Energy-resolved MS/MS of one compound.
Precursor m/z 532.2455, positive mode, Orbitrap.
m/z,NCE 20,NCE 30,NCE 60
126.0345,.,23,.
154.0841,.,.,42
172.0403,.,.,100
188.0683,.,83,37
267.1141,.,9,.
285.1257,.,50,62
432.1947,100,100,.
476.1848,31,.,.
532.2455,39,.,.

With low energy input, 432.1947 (C22H30N3O4S+) is the prominent product ion; with high energy input, 172.0403 (C5H11NNaO2S+) is.
Question: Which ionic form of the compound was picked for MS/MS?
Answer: [M+Na]+
Question: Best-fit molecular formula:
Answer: C25H39N3O6S
Question: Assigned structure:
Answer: CSCCC(NC(=O)OC(C)(C)C)C(=O)NC(CC(C)C)C(=O)NC(Cc1ccccc1)C(=O)O
Question: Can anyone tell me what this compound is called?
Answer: Boc-Met-Leu-Phe-OH
